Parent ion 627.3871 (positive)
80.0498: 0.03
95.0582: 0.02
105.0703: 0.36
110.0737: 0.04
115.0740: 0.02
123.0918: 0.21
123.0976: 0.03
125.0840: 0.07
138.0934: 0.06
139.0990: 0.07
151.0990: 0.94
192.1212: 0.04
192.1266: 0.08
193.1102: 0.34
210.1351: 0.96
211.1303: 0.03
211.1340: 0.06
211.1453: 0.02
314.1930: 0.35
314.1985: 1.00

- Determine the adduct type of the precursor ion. [2M+H]+
- Monoisotopic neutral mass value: 313.1903
- Which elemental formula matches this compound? C17H23N5O
- Index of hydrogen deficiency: 9
- Report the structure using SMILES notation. Cc1nnc2n1CCN(CCC(=O)NC(C)c1ccccc1)C2
- Title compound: 3-{3-methyl-5H,6H,7H,8H-[1,2,4]triazolo[4,3-a]pyrazin-7-yl}-N-(1-phenylethyl)propanamide
- Instrument: Bruker timsTOF Pro 2
- Which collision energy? 60 eV
- Collision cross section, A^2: 241.9
